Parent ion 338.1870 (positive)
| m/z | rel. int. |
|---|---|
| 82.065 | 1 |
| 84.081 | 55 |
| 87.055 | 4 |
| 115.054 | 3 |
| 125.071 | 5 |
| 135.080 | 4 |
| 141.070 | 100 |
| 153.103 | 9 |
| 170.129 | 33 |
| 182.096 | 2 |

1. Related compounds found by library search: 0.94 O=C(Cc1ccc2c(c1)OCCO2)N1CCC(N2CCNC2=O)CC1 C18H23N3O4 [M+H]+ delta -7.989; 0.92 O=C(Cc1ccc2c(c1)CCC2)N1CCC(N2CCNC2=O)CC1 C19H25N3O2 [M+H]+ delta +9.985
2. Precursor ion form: [M+H]+
3. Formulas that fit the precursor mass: C11H25FN7O2P (+1.7 ppm), C20H23N3O2 (+2.1 ppm), C18H28NO3P (-2.8 ppm), C15H24ClN7 (+4.6 ppm), C18H22F3N3 (+9.3 ppm); 30 CHNOPSFCl formulas within 10 ppm
4. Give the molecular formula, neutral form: C20H23N3O2
5. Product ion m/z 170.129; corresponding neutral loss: C12H8O
6. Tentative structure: c12ccccc1c(CC(=O)N1CCC(N3CCNC3=O)CC1)ccc2
7. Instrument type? Bruker timsTOF Pro 2
8. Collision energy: 40 eV
9. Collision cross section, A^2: 179.7
